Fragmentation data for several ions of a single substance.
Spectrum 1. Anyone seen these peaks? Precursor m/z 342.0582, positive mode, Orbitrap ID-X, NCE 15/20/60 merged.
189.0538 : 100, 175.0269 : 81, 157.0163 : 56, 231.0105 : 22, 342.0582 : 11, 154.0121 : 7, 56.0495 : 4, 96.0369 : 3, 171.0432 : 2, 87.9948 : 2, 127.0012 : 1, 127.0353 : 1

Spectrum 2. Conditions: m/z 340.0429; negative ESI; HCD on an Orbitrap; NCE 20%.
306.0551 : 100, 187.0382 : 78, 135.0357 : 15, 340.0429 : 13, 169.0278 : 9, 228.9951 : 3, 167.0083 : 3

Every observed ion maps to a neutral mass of 341.0509 from 342.0582 as [M+H]+, 341.0502 from 340.0429 as [M-H]-.
Composition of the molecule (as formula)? C13H13ClFN5OS
Formula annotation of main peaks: from the [M-H]- precursor, 187.0382 C6H8ClN4O-; 169.0278 C6H6ClN4-
Structural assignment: Cc1c(Cl)c(C(=O)NNC(=S)Nc2ccc(F)cc2)nn1C
